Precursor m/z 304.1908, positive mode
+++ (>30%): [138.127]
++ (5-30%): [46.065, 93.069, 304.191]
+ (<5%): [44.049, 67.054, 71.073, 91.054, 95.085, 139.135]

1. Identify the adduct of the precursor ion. [M]+
2. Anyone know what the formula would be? C18H26NO3+
3. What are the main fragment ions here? 138.127 C9H16N+; 93.069 C7H9+; 46.065 C2H8N+
4. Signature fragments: 91.054 = benzyl/tropylium
5. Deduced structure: C[N+]1(C)C2CCC1CC(OC(=O)C(CO)c1ccccc1)C2
6. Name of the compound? Methylatropine
7. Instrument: Orbitrap ID-X
8. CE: NCE 45
